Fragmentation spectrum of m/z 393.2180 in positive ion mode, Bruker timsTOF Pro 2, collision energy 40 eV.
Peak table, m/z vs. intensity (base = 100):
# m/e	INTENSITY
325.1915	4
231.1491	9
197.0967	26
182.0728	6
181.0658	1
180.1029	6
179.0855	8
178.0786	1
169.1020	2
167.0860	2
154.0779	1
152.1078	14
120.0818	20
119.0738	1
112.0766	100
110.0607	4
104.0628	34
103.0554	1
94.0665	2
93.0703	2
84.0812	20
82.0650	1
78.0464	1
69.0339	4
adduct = [M+H]+
neutral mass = 392.2100
formula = C24H28N2O3
fragments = 231.1491 C14H19N2O+, 197.0967 C14H13O+, 179.0855 C14H11+, 152.1078 C9H14NO+, 120.0818 C8H10N+, 112.0766 C6H10NO+, 104.0628 C8H8+, 84.0812 C5H10N+
diagnostic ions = 84.0812 = tetrahydropyridinium (piperidine type)
rdbe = 12
smiles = c1cc(CNC(=O)C2CCN(C(=O)C3CC3)CC2)ccc1COc1ccccc1
